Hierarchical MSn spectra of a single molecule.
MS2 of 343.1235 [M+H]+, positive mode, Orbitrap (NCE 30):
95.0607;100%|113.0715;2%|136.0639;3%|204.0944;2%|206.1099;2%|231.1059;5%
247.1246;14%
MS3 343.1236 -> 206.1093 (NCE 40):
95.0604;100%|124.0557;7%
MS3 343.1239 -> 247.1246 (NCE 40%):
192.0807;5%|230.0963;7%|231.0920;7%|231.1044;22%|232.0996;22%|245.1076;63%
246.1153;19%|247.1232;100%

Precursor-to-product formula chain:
C14H20FN4O3S+ -(C3H7NO3S)-> C11H13FN3+
{"formula": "C14H19FN4O3S", "smiles": "CC(CO)NS(=O)(=O)c1cc(F)ccc1NCc1ccn(C)n1"}
